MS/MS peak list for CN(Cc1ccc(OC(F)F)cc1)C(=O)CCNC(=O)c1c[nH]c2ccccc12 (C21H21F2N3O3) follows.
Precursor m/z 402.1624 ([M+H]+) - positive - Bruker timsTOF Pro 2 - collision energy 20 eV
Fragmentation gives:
144.045 25
157.047 4 C8H7F2O+
188.089 2 C9H12F2NO+
215.082 65
242.099 3 C12H14F2NO2+
259.126 100 C12H17F2N2O2+
285.105 2 C13H15F2N2O3+
402.163 21 C21H22F2N3O3+
Ion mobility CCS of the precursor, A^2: 198.9
